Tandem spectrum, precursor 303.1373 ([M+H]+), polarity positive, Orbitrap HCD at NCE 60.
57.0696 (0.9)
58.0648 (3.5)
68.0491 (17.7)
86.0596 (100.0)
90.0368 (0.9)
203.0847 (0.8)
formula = C13H22N2O4S
rdbe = 4
smiles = CC(C)(C)OC(=O)N1CC(O)CC1C(=O)N1CCSC1
